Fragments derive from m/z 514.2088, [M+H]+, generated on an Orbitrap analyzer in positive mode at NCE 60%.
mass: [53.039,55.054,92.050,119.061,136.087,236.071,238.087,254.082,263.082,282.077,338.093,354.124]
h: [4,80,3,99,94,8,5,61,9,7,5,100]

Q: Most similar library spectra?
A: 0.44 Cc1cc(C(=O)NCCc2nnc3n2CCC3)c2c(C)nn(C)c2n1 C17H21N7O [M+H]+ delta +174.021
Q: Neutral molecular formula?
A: C28H27N5O5
Q: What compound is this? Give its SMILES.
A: C=Cc1cc(C(=O)Nc2ccc(C(=N)N)cc2)c(-c2ccc(C(=O)NCC3CC3)nc2C(=O)O)cc1OC
Q: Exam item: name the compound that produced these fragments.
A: Avoralstat
